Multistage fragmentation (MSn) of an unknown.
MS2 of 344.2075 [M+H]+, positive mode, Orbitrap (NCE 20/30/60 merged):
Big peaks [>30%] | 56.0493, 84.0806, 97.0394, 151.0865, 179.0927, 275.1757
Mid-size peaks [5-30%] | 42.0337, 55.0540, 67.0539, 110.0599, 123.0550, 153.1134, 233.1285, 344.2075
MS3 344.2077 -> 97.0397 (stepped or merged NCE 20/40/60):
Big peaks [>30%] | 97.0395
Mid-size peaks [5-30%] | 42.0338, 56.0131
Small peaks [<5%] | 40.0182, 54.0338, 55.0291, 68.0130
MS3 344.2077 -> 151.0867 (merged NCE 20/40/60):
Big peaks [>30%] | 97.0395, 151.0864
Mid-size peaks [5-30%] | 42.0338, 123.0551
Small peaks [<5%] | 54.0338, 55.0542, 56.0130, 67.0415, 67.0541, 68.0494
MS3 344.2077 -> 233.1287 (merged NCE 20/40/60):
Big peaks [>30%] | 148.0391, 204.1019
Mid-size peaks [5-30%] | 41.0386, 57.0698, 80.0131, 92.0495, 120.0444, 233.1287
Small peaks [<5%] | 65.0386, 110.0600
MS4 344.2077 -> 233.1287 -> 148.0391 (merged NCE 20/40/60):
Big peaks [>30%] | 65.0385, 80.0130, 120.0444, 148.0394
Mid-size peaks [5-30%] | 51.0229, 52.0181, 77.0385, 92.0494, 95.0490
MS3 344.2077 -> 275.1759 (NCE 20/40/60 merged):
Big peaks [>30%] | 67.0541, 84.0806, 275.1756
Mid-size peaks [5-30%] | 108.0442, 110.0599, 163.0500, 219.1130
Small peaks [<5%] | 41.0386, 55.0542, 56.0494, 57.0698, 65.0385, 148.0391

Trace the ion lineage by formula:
C18H26N5O2+ -(C14H21N3O)-> C4H5N2O+
C18H26N5O2+ -(C10H15N3O)-> C8H11N2O+
C18H26N5O2+ -(C5H9N3)-> C13H17N2O2+ -(C5H11N)-> C8H6NO2+
C18H26N5O2+ -(C2H3N3)-> C16H23N2O2+
Elemental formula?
C18H25N5O2
Proposed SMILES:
CCCCOc1ccc(NC(=O)N2CCC(n3ccnn3)CC2)cc1
